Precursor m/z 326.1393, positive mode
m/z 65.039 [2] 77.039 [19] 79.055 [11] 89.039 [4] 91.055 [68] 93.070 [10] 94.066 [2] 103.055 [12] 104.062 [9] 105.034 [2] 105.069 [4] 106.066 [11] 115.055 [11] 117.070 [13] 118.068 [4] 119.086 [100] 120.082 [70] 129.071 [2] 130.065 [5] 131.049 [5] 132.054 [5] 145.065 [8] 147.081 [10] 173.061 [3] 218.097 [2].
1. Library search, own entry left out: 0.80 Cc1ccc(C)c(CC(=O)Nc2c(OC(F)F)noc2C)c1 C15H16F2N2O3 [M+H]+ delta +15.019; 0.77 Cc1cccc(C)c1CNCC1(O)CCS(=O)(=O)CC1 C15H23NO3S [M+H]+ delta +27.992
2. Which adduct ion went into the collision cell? [M+H]+
3. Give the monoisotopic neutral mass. 325.1314
4. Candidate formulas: C10H21FN5O4P (+1.6 ppm), C19H19NO4 (+1.9 ppm), C14H20ClN5O2 (+4.5 ppm), C11H24ClN5O2S (-5.8 ppm), C8H20F4N5O2P (+9.1 ppm); 44 CHNOPSFCl formulas within 10 ppm
5. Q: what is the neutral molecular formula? C19H19NO4
6. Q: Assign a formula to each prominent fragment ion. 120.082 C8H10N+; 119.086 C9H11+; 91.055 C7H7+
7. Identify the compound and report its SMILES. Cc1cc2c(cc1C)C(C(=O)Nc1cccc(CC(=O)O)c1)CO2
8. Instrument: Bruker timsTOF Pro 2
9. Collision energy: 60 eV
10. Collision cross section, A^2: 179.4
